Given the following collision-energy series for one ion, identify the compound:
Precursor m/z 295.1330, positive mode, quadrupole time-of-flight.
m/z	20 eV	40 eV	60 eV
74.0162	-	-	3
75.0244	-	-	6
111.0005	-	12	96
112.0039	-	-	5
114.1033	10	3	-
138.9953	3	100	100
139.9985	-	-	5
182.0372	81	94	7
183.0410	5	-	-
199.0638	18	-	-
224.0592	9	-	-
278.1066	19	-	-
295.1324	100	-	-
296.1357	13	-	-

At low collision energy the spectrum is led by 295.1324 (C14H20ClN4O+); at high energy, 138.9953 (C7H4ClO+) takes over.
Adduct	[M+H]+
Fragments	278.1066 C14H17ClN3O+; 182.0372 C9H9ClNO+; 138.9953 C7H4ClO+; 111.0005 C6H4Cl+
Formula	C14H19ClN4O
Smiles	NC(=NCCNC(=O)c1ccc(Cl)cc1)NCC1CC1
